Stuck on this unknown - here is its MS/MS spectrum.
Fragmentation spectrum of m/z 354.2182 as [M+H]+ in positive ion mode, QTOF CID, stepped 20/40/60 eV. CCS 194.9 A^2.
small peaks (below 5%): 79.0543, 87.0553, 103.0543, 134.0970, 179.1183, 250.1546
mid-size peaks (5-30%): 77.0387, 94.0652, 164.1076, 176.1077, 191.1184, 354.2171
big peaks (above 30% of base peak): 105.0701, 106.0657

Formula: C21H27N3O2
Smiles: CC(C)C(=O)Nc1ccc(CNC(=O)N(C)C(C)c2ccccc2)cc1
